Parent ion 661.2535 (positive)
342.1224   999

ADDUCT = [2M+Na]+
NEUTRAL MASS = 319.1321
FORMULA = C19H17N3O2
PRECURSOR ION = C38H34N6NaO4+
FRAGMENTS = 342.1224 C19H17N3NaO2+
INSTRUMENT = Bruker timsTOF Pro 2
COLLISION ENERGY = 40 eV
CCS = 261.0
